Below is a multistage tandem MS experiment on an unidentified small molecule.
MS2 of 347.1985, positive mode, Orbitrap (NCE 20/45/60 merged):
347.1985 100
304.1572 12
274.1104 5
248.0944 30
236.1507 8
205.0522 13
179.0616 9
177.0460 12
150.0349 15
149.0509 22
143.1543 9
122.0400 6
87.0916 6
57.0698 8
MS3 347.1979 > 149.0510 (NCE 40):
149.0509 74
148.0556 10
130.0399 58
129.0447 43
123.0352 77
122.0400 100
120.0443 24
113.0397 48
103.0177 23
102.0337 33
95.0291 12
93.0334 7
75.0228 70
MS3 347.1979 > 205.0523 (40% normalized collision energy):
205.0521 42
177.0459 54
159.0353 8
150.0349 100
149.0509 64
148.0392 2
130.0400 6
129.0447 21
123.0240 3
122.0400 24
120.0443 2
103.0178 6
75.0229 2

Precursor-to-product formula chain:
C17H24FN6O+ -(C8H18N2)-> C9H6FN4O+
1. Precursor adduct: [M+H]+
2. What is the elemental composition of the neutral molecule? C17H23FN6O
3. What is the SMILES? CC(C)CN1CCN(C(=O)c2n[nH]nc2Nc2ccccc2F)CC1
